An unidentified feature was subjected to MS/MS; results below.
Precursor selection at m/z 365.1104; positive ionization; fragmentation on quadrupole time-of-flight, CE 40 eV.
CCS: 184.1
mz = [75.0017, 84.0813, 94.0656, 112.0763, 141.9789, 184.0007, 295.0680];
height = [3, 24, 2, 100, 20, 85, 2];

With [M+H]+ as the ion type, we get M = 365.1104 - 1.0073 = 364.1031.
The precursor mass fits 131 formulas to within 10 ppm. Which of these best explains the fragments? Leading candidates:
C11H23F2N2O5PS -0.6 ppm, 100%
C16H20N4O2S2 +1.0 ppm, 100%
C11H15F3N8OS -2.9 ppm, 100%
C16H20N4O2S2 and C11H15F3N8OS explain the fragments about equally well. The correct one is C16H20N4O2S2 (+1.0 ppm, RDBE 9).
So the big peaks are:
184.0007 C6H6N3S2+, loss of C10H15NO2
112.0763 C6H10NO+, loss of C10H11N3OS2
84.0813 C5H10N+, loss of C11H11N3O2S2; tetrahydropyridinium (piperidine type)
The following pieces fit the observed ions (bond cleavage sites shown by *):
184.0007 *Nc1nc(-c2cccs2)ns1
84.0813 *C1CCN(*)CC1
The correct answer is 1-(2-methylpropanoyl)-N-[3-(thiophen-2-yl)-1,2,4-thiadiazol-5-yl]piperidine-4-carboxamide, C16H20N4O2S2, SMILES CC(C)C(=O)N1CCC(C(=O)Nc2nc(-c3cccs3)ns2)CC1.
